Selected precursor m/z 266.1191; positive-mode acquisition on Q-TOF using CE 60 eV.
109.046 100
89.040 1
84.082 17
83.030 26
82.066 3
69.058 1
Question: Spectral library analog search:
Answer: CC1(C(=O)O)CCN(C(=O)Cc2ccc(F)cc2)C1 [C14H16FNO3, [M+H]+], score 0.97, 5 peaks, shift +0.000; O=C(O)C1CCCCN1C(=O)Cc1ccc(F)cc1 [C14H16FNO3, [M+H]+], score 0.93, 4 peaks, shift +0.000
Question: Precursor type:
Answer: [M+H]+
Question: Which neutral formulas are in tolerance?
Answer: C14H16FNO3 (+1.5 ppm), C9H20ClN5S (-3.7 ppm), C14H19NO2S (-6.9 ppm), C12H16ClN5 (+9.1 ppm); 17 CHNOPSFCl formulas within 10 ppm
Question: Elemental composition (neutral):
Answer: C14H16FNO3
Question: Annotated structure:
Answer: CC1(C(=O)O)CCN(C(=O)Cc2cccc(F)c2)C1
